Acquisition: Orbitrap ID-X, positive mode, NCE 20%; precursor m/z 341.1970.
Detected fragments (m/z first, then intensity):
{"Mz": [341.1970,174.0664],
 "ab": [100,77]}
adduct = [M+H]+
formula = C19H24N4O2
rdbe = 10
smiles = Cc1cc(NC(=O)NC2C3CCOC3C23CCCC3)cn2ccnc12
